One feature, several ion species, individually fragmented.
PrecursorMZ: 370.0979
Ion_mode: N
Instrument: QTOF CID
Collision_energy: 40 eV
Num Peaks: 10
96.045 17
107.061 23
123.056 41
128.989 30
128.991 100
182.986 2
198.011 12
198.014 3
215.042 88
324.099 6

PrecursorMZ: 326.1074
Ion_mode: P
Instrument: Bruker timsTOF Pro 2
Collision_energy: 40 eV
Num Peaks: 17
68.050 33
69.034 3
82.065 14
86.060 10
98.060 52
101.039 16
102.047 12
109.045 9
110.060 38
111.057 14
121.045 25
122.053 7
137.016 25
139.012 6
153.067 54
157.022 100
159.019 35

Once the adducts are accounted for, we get 325.0997 from 370.0979 as [M+HCOO]-, 325.1001 from 326.1074 as [M+H]+.
1. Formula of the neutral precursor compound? C15H17ClFN3O2
2. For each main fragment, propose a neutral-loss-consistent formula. from the [M+H]+ precursor, 157.022 C8H7ClF+, 153.067 C7H9N2O2+, 110.060 C6H8NO+, 98.060 C5H8NO+, 68.050 C4H6N+
3. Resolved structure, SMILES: Cc1noc(C)c1CNC(=O)NC(C)c1ccc(F)c(Cl)c1
